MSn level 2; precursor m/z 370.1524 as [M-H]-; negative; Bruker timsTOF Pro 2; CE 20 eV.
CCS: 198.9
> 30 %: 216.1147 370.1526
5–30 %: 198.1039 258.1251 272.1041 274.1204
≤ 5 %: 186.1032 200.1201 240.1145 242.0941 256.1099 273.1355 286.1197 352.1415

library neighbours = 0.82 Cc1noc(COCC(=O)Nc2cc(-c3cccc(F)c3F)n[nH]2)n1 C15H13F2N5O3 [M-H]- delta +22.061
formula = C18H21N5O4
precursor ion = C18H20N5O4-
fragments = 274.1204 C14H16N3O3-, 272.1041 C14H14N3O3-, 258.1251 C14H16N3O2-, 216.1147 C12H14N3O-, 198.1039 C12H12N3-
smiles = OCCn1nc(-c2ccccc2C)cc1NC(=O)COCc1nc(C)no1
